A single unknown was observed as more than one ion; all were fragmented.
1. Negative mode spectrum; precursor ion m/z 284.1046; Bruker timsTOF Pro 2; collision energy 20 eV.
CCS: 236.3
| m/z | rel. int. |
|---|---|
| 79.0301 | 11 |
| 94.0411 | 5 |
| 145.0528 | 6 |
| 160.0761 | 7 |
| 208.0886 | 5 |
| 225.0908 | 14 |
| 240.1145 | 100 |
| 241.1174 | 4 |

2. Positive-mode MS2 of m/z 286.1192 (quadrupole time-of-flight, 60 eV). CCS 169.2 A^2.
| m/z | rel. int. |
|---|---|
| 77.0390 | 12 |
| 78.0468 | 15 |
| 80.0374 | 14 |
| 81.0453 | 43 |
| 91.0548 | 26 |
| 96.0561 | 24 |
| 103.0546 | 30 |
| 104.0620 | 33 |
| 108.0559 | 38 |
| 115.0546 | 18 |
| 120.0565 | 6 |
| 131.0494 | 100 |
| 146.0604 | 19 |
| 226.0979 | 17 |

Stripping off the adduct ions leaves 285.1119 from 284.1046 as [M-H]-; 285.1119 from 286.1192 as [M+H]+.
1. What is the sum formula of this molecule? C15H15N3O3
2. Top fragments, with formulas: from the [M-H]- precursor, 240.1145 C14H14N3O-, 160.0761 C10H10NO-, 145.0528 C9H7NO-, 94.0411 C4H4N3-, 79.0301 C4H3N2-
3. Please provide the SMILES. C1CN(c2ncncc2C(=O)O)Cc2cccc(OC)c21
